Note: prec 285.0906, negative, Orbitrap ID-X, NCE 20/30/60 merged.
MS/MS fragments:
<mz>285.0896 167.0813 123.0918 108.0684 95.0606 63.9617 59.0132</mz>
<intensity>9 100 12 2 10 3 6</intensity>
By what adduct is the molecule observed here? [M-H]-. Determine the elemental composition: C12H18N2O4S. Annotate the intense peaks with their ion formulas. 167.0813 C8H11N2O2-; 123.0918 C7H11N2-; 95.0606 C5H7N2-. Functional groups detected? carboxylic acid; sulfone; pyrazole. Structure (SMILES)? Cc1nn(C2CCS(=O)(=O)C2)c(C)c1CCC(=O)O.
